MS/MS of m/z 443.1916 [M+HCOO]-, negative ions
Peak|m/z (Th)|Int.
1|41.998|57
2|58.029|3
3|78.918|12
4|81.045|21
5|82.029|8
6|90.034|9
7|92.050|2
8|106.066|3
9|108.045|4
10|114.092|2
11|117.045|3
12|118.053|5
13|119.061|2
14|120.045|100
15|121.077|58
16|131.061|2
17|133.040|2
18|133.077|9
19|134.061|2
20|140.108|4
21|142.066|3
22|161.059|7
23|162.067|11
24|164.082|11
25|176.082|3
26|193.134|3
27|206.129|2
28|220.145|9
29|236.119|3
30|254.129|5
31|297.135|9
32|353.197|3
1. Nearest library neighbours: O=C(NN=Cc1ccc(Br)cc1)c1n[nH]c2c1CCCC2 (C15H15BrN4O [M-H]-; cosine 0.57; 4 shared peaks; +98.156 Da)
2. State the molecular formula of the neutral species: C21H26N4O4
3. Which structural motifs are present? carboxylic acid; amide; lactam; benzene ring; pyrazole
4. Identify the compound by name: rac-3-({[(2R,3S)-1-tert-butyl-2-(1-methyl-1H-pyrazol-4-yl)-5-oxopyrrolidin-3-yl]methyl}carbamoyl)benzoic acid
5. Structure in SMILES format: Cn1cc(C2C(CNC(=O)c3cccc(C(=O)O)c3)CC(=O)N2C(C)(C)C)cn1
6. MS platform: Orbitrap ID-X
7. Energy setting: NCE 60%
